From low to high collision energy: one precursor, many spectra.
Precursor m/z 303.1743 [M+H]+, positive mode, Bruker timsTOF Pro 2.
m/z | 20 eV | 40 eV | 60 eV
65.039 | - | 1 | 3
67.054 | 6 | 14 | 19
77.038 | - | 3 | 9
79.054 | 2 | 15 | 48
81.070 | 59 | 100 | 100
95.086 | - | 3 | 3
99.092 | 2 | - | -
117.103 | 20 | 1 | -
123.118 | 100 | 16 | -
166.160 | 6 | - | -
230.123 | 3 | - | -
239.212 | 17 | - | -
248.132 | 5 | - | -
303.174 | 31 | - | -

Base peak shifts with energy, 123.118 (C9H15+) first, then 81.070 (C6H9+) at the top of the ramp.
fragments	123.118 C9H15+, 117.103 C5H13N2O+, 81.070 C6H9+, 79.054 C6H7+, 67.054 C5H7+
formula	C14H26N2O3S
smiles	CCNC(=O)C(C)NS(=O)(=O)CC12CCC(CC1)CC2
name	2-({bicyclo[2.2.2]octan-1-yl}methanesulfonamido)-N-ethylpropanamide
